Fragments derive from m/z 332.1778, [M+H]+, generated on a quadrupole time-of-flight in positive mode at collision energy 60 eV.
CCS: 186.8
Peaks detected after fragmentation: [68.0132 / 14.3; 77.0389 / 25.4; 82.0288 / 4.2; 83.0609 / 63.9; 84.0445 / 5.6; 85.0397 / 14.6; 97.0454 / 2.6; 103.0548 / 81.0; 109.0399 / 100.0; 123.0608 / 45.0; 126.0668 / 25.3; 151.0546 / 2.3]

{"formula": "C18H22FN3O2", "precursor_ion": "C18H23FN3O2+", "fragments": "123.0608 C8H8F+; 109.0399 C5H5N2O+; 84.0445 C4H6NO+; 83.0609 C4H7N2+; 77.0389 C6H5+", "diagnostic_ions": "77.0389 = phenyl", "groups": "amide, benzene ring, pyrazole, aryl fluoride", "smiles": "Cc1c(C(=O)NC2c3cccc(F)c3OC2C)cnn1CC(C)C"}
